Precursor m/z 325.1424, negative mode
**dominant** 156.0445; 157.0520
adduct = [M-H]-
candidate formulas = C16H18N6O2 (+1.7 ppm), C11H19ClN10 (+4.3 ppm), C10H20F2N6O4 (-5.3 ppm), C20H22O4 (-6.5 ppm); 47 CHNOPSFCl formulas within 10 ppm
formula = C16H18N6O2
precursor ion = C16H17N6O2-
fragments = 157.0520 C8H5N4-
name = 1-[1-(3-cyanopyridin-2-yl)-1H-pyrazol-4-yl]-3-[2-(1-hydroxycyclobutyl)ethyl]urea
smiles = N#Cc1cccnc1-n1cc(NC(=O)NCCC2(O)CCC2)cn1
instrument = Bruker timsTOF Pro 2
collision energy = 60 eV
ccs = 183.4
